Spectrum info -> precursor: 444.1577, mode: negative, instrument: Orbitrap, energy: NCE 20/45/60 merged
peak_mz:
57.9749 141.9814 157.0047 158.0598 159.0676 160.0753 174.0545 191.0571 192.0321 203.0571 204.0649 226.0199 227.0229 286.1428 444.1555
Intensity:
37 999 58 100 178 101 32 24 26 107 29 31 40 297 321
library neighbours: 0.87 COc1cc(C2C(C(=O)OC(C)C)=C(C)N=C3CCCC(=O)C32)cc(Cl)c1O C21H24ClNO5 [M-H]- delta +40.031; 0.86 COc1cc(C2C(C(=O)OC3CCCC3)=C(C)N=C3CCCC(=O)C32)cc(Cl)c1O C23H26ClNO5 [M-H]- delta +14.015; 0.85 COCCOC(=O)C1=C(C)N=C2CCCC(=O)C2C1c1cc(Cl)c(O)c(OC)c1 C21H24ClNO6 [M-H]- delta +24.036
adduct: [M-H]-
formula: C24H28ClNO5
rdbe: 11
smiles: COc1cc(C2C(C(=O)OC3CCCCC3)=C(C)NC3=C2C(=O)CCC3)cc(Cl)c1O
